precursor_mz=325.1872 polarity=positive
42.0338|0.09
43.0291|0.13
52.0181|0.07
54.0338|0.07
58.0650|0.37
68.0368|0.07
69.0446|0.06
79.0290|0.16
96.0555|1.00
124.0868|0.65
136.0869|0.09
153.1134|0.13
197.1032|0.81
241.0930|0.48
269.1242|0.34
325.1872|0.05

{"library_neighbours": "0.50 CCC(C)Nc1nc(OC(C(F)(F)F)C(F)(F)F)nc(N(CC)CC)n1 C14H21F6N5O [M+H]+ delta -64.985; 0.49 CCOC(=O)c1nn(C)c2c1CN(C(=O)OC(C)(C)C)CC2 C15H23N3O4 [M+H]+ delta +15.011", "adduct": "[M+H]+", "formula": "C15H24N4O4", "fragments": "197.1032 C8H13N4O2+, 124.0868 C6H10N3+, 96.0555 C4H6N3+", "smiles": "O(CC)C(=O)n1nc(N)c2c1C(C)(C)N(C(=O)OC(C)(C)C)C2", "instrument": "Orbitrap ID-X, MSn scans merged into one pseudo-MS2", "collision_energy": "merged NCE 20/30/40/60"}
